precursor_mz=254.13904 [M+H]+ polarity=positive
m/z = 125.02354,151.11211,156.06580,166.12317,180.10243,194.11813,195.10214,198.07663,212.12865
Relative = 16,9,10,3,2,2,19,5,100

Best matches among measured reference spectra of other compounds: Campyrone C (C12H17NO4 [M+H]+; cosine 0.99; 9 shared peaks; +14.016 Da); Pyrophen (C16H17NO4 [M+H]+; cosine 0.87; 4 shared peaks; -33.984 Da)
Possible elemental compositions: C13H19NO4 (+1.4 ppm), C11H21F2NOS (+2.3 ppm), C10H20FNO5 (-3.1 ppm), C14H15N5 (-3.9 ppm); 5 CHNOPSFCl formulas within 5 ppm
Chemical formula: C13H19NO4
Peak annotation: 212.12865 C11H18NO3+, 198.07663 C9H12NO4+, 195.10214 C11H15O3+, 166.12317 C10H16NO+, 156.06580 C7H10NO3+, 151.11211 C10H15O+, 125.02354 C6H5O3+
RDBE: 5
Chemical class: Pyranones and derivatives
Which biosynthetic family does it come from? Polyketides > Cyclic polyketides
Inferred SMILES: CCC(C)C(NC(C)=O)c1cc(OC)cc(=O)o1
So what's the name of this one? Campyrone A
Known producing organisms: Aspergillus niger
MS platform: Orbitrap ID-X
Which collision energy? NCE 20%
